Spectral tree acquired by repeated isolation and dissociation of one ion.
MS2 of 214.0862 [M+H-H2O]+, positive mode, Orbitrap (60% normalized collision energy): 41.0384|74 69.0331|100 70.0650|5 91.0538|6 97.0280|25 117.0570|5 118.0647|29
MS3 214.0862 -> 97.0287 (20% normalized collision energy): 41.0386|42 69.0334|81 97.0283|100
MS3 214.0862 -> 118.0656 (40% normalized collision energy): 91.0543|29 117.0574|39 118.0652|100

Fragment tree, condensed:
C13H12NO2+ -(C8H7N)-> C5H5O2+
C13H12NO2+ -(C5H4O2)-> C8H8N+
Molecular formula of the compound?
C13H13NO3
Propose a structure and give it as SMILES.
O=C(O)C1(C(=O)N2Cc3ccccc3C2)CC1
Compound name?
1-(isoindoline-2-carbonyl)cyclopropanecarboxylic acid
